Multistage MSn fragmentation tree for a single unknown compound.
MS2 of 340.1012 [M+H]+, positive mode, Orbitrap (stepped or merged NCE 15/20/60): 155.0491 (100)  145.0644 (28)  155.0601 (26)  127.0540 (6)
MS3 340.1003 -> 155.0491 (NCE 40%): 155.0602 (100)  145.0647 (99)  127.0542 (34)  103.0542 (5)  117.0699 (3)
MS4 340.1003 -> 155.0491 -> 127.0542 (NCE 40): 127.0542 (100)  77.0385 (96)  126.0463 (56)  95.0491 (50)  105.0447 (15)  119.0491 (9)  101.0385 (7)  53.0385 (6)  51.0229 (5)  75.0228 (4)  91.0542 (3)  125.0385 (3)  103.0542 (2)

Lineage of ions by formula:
C19H18NO3S+ -(C8H11NO2S)-> C11H7O+ -(CO)-> C10H7+
Formula: C19H17NO3S
Class: Naphthalenecarboxylic acids and derivatives
Smiles: CCc1cc(C(=O)OC)c(NC(=O)c2cccc3ccccc23)s1
